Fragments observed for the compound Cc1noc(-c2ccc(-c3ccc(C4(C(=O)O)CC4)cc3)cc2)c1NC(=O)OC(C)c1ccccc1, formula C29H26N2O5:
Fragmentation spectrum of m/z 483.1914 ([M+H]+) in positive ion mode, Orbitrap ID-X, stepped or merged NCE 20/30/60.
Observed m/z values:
79.0539: 6% "C6H7+"; 95.0488: 3%; 103.0539: 5% "C8H7+"; 105.0696: 100% "C8H9+"; 191.0856: 5% "C15H11+"; 217.1013: 2%; 244.1125: 4% "C18H14N+"; 265.0864: 9%; 290.1184: 7% "C19H16NO2+"; 307.1451: 8% "C19H19N2O2+";
318.1134: 4% "C20H16NO3+"; 335.1396: 10% "C20H19N2O3+"; 379.1292: 3% "C21H19N2O5+"
